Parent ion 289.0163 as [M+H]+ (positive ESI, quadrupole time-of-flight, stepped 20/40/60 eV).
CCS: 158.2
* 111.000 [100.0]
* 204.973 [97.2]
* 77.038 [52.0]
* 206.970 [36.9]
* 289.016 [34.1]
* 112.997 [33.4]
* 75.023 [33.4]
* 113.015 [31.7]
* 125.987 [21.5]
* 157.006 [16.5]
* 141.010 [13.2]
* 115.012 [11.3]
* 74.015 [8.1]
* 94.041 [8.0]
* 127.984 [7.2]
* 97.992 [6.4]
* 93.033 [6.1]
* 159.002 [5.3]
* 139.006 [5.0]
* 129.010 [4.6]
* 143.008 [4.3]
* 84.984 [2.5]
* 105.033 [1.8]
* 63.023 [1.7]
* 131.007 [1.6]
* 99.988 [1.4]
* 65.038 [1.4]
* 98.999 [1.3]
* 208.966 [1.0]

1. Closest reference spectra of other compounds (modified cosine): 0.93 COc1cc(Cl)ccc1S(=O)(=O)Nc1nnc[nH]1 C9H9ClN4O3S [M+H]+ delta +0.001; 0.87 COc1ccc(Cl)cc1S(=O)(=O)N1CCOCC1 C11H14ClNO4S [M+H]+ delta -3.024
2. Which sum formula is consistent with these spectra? C9H9ClN4O3S
3. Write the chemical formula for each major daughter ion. 204.973 C7H6ClO3S+; 141.010 C7H6ClO+; 113.015 C6H6Cl+; 111.000 C6H4Cl+; 93.033 C6H5O+; 77.038 C6H5+; 75.023 C6H3+; 74.015 C6H2+
4. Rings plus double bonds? 7
5. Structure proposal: COc1ccc(Cl)cc1S(=O)(=O)Nc1nc[nH]n1
